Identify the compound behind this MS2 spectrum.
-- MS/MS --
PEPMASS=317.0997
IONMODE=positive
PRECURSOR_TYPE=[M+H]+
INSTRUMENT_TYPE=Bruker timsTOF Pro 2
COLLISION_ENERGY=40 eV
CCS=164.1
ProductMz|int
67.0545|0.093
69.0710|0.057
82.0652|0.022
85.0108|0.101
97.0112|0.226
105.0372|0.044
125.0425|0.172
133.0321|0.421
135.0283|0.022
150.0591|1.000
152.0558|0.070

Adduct [M+H]+ -> M = 317.0997 - 1.0073 = 316.0924 Da
We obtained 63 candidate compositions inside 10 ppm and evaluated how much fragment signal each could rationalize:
C8H15F3N6O2S -1.6 ppm, 100%
C13H20N2O3S2 +2.8 ppm, 100%
C11H17FN6S2 -5.0 ppm, 100%
Product-ion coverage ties C13H20N2O3S2 with C11H17FN6S2; formula assigned as C13H20N2O3S2 (+2.8 ppm, RDBE 5).
Major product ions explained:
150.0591 C5H12NO2S+, loss of C8H9NOS
133.0321 C5H9O2S+, loss of C8H12N2OS
125.0425 C7H9S+, loss of C6H12N2O3S
97.0112 C5H5S+, loss of C8H16N2O3S
85.0108 C4H5S+, loss of C9H16N2O3S
Bond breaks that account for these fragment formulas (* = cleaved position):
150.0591 *NCC1CCCS1(=O)=O
133.0321 *CC1CCCS1(=O)=O
125.0425 *CC(C)c1cccs1
97.0112 *C(*)c1cccs1
Match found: C13H20N2O3S2 / CC(CNC(=O)NCC1CCCS1(=O)=O)c1cccs1
